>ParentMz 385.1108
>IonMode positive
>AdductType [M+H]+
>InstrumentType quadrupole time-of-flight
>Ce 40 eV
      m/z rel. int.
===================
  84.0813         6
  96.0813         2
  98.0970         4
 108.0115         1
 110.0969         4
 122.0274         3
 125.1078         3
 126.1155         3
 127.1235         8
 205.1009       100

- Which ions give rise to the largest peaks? 127.1235 C7H15N2+; 98.0970 C6H12N+; 84.0813 C5H10N+
- Seeing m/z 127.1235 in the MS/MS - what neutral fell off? C9H7ClN2O3S
- Neutral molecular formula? C16H21ClN4O3S
- Unsaturation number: 8
- Inferred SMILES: c1cc(-c2noc(CN3CCCCC3CNS(C)(=O)=O)n2)ccc1Cl
